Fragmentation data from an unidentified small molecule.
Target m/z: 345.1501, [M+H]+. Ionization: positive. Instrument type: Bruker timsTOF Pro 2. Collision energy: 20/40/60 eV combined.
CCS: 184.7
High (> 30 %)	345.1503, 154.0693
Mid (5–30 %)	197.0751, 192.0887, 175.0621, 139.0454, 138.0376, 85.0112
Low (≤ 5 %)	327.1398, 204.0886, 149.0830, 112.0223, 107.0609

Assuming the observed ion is [M+H]+, M is 345.1501 - 1.0073 = 344.1428 Da.
With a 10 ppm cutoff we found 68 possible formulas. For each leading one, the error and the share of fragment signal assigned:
C13H21FN6O2S -0.7 ppm, 97%
C14H25N4O2PS -2.2 ppm, 86%
C16H20N6OS +2.6 ppm, 100%
Rather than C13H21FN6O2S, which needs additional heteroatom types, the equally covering C16H20N6OS is selected (+2.6 ppm, RDBE 10).
Product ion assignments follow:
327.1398 C16H19N6S+, loss of water (H2O)
197.0751 C9H13N2OS+, loss of C7H8N4
192.0887 C8H10N5O+, loss of C8H11NS
175.0621 C8H7N4O+, loss of C8H14N2S
154.0693 C8H12NS+, loss of C8H9N5O
149.0830 C7H9N4+, loss of C9H12N2OS
139.0454 C7H9NS+, loss of C9H12N5O
138.0376 C7H8NS+, loss of C9H13N5O
Fragment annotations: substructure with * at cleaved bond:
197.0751 *C(=O)NCCc1csc(C(C)C)n1
192.0887 *NC(=O)c1nc2nc(C)cc(C)n2n1
175.0621 *C(=O)c1nc2nc(C)cc(C)n2n1
154.0693 *CCc1csc(C(C)C)n1
Best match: 5,7-dimethyl-N-{2-[2-(propan-2-yl)-1,3-thiazol-4-yl]ethyl}-[1,2,4]triazolo[1,5-a]pyrimidine-2-carboxamide (C16H20N6OS), SMILES Cc1cc(C)n2nc(C(=O)NCCc3csc(C(C)C)n3)nc2n1
